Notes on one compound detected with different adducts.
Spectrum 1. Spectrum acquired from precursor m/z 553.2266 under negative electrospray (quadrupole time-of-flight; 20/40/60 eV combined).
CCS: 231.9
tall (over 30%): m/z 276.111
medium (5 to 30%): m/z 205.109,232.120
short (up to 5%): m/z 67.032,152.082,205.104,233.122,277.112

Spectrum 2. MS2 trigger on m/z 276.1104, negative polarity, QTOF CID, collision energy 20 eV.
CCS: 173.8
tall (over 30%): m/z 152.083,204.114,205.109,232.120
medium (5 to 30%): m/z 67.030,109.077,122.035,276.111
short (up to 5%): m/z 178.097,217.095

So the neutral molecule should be 277.1169 from 553.2266 as [2M-H]-, 277.1177 from 276.1104 as [M-H]-.
What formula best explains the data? C12H15N5O3
Major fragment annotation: from the [2M-H]- precursor, 276.111 C12H14N5O3-; 232.120 C11H14N5O-; 152.082 C7H10N3O-
What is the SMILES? CCCn1nccc1C(=O)Nc1cnn(CC(=O)O)c1
